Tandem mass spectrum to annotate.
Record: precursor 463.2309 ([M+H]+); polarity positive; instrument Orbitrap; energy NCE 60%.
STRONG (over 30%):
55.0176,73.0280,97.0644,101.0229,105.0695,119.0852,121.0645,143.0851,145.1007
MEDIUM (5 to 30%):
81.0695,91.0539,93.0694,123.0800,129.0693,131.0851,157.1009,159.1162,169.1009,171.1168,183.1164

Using [M+H]+, the arithmetic 463.2309 - 1.0073 gives 462.2236 Da for M.
Searched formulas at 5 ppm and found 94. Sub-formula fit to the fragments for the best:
C26H35FO4S -0.8 ppm, 100%
C20H36FN4O3PS +1.4 ppm, 100%
C29H34O3S +1.6 ppm, 100%
C21H30N6O6 +2.0 ppm, 100%
C25H34O8 -3.8 ppm, 100%
Equal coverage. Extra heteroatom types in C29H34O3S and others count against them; C25H34O8 stands (-3.8 ppm, RDBE 9).
Can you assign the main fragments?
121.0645 C8H9O+, loss of C17H26O7
105.0695 C8H9+, loss of C17H26O8
101.0229 C4H5O3+, loss of C21H30O5
73.0280 C3H5O2+, loss of C22H30O6
55.0176 C3H3O+, loss of C22H32O7
Substructure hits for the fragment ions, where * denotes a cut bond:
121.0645 *CC1=CC(=O)CCC1(*)C
101.0229 *C(=O)CCC(=O)O
73.0280 *CCC(=O)O
Taken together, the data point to hydrocortisone hemisuccinate (C25H34O8; CC12CCC(=O)C=C1CCC1C2C(O)CC2(C)C1CCC2(O)C(=O)COC(=O)CCC(=O)O).
